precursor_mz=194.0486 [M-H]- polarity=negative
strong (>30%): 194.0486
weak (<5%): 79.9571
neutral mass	195.0565
candidate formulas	C7H6FN5O (+1.2 ppm), C9H10ClN3 (-2.3 ppm), C6H13NO4S (-3.3 ppm), C7H14FNS2 (+3.6 ppm)
formula	C6H13NO4S
precursor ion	C6H12NO4S-
class	Morpholines
smiles	O=S(=O)(O)CCN1CCOCC1
name	MES
instrument	Orbitrap ID-X
collision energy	NCE 20%
